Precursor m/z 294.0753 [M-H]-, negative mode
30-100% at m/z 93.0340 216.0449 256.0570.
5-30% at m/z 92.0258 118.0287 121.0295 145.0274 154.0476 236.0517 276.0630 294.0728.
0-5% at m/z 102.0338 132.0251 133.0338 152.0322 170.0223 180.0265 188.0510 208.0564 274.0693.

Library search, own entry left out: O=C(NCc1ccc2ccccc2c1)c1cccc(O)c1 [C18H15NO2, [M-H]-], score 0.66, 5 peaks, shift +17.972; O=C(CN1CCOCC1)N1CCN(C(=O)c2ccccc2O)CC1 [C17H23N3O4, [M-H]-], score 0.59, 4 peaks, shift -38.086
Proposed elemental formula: C15H12F3NO2
Precursor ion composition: C15H11F3NO2-
Detected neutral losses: H2O (water) to 276.0630
Common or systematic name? 2-hydroxy-N-{[4-(trifluoromethyl)phenyl]methyl}benzamide
Structure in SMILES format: c1(O)ccccc1C(=O)NCc1ccc(C(F)(F)F)cc1
Which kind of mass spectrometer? Bruker timsTOF Pro 2
Energy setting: 40 eV
Collision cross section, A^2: 175.3
